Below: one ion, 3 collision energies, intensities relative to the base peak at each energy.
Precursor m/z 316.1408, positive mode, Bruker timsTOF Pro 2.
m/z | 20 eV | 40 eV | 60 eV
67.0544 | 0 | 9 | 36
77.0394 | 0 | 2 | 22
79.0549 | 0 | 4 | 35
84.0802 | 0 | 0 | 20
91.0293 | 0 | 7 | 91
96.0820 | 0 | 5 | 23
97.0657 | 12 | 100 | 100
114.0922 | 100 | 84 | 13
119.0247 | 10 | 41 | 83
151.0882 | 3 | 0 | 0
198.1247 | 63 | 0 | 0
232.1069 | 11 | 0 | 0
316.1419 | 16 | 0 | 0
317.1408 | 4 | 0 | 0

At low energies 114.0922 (C6H12NO+) dominates the spectrum; 97.0657 (C6H9O+) does so at high energies.
Ion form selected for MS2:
[M+H]+
Top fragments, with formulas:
232.1069 C12H14N3O2+; 198.1247 C9H16N3O2+; 119.0247 C6H3N2O+; 114.0922 C6H12NO+; 97.0657 C6H9O+; 96.0820 C6H10N+; 91.0293 C5H3N2+; 84.0802 C5H10N+
Suggest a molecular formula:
C15H17N5O3
SMILES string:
Cc1noc(C(NC(=O)c2cc(C#N)c[nH]2)C2CCOCC2)n1
